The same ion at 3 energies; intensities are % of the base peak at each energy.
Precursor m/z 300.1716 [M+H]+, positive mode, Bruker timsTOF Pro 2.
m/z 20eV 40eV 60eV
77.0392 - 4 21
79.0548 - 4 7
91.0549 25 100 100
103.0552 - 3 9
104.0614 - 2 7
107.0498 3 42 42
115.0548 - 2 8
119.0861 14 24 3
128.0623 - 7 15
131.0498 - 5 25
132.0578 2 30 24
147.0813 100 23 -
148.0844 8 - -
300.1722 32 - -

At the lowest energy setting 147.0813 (C10H11O+) is the base peak; at the highest, 91.0549 (C7H7+) is.
Molecular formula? C17H21N3O2. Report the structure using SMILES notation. Cc1noc(C2CCN(Cc3ccccc3OC3CC3)C2)n1.
